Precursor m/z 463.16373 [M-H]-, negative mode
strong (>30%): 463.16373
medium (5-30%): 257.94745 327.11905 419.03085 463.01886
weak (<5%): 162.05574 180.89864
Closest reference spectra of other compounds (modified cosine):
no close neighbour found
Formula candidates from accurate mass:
C12H31Cl2N10O3P (+3.2 ppm), C24H25ClN6O2 (-3.8 ppm), C18H31F3O8S (+3.9 ppm); 136 CHNOPSFCl formulas within 5 ppm
Give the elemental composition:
C24H25ClN6O2
Which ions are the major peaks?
162.05574 C9H8NO2-
Sum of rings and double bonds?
15
Superclass/class:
Piperazines
Which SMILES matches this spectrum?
C=CC(=O)Nc1cccc(Oc2nc(Nc3ccc(N4CCN(C)CC4)cc3)ncc2Cl)c1
MS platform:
Orbitrap ID-X
Energy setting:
NCE 20%
